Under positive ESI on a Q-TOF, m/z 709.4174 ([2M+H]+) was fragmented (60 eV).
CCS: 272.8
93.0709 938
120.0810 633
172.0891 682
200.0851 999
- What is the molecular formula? C20H26N4O2
- State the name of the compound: 3-[(1-methyl-1H-pyrazol-4-yl)amino]-N-{6-oxaspiro[4.5]decan-9-yl}benzamide
- What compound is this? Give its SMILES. Cn1cc(Nc2cccc(C(=O)NC3CCOC4(CCCC4)C3)c2)cn1
